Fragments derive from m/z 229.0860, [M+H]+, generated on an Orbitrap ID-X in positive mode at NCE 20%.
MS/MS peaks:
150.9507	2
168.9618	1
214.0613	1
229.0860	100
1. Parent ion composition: C14H13O3+
2. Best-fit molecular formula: C14H12O3
3. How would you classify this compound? Phenylpropanoids and polyketides > Coumarins and derivatives
4. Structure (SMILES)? CC1(C)C=Cc2cc3ccc(=O)oc3cc2O1
5. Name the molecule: Xanthyletin
6. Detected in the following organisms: Citrus maxima, Zanthoxylum ailanthoides, among others
